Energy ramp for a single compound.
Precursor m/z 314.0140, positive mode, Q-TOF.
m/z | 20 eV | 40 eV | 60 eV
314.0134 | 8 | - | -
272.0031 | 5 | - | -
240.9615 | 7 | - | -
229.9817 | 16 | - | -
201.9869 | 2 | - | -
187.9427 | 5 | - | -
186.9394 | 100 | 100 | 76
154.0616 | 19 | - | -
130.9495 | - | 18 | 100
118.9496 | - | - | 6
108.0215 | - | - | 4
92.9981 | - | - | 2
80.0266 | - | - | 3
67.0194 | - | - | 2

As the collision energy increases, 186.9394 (C6H4BrO2+) gives way to 130.9495 (C4H4Br+) as the dominant ion.
Adduct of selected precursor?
[M+H]+
What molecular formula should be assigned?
C11H12BrN3O3
Compound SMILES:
o1nc(CN(C)C(=O)c2oc(Br)cc2C)nc1C
